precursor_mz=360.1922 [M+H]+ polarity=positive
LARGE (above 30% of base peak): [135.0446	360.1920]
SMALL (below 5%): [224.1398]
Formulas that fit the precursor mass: C19H25N3O4 (+1.2 ppm), C13H31Cl2N5O2 (-1.6 ppm), C17H27F2N3OS (+1.8 ppm), C13H30ClN3O6 (+7.3 ppm); 49 CHNOPSFCl formulas within 10 ppm. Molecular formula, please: C19H25N3O4. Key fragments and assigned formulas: 224.1398 C11H18N3O2+; 135.0446 C8H7O2+. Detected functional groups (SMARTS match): alcohol; tertiary amine; benzene ring; piperidine; pyrazole. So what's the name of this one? 1-[(1,3-dioxaindan-5-yl)methoxy]-3-[4-(1H-pyrazol-4-yl)piperidin-1-yl]propan-2-ol. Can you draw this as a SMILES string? OC(COCc1ccc2c(c1)OCO2)CN1CCC(c2cn[nH]c2)CC1. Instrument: Bruker timsTOF Pro 2. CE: 20 eV. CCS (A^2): 179.6.
